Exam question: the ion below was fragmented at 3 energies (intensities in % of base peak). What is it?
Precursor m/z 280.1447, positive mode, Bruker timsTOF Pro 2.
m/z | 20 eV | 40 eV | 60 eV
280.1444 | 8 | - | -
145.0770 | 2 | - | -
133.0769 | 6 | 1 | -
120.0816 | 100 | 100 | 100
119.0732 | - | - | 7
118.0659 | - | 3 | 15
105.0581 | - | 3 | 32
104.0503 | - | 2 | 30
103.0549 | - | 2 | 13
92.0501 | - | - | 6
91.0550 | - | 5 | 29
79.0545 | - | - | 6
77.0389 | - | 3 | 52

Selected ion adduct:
[M+H]+
MS2 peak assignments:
120.0816 C8H10N+; 118.0659 C8H8N+; 105.0581 C7H7N+; 104.0503 C7H6N+; 103.0549 C8H7+; 91.0550 C7H7+; 77.0389 C6H5+
Empirical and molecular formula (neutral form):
C17H17N3O
Canonical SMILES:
Cc1ccc(-c2nnc(CN(C)c3ccccc3)o2)cc1
